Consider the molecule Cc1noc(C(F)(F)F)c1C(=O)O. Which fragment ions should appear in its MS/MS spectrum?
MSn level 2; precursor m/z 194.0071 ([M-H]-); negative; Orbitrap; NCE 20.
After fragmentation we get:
big peaks: 68.996 [CF3-], 150.017 [C5H3F3NO-]
mid-size peaks: 100.020
small peaks: 52.019 [C3H2N-], 65.998 [C3NO-], 108.991
